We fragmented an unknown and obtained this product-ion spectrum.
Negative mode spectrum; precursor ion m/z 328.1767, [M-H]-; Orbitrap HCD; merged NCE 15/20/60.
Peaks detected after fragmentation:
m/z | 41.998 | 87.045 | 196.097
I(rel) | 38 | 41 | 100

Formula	C16H27NO6
Name	Gabapentin enacarbil
Smiles	CC(OC(=O)NCC1(CC(=O)O)CCCCC1)OC(=O)C(C)C
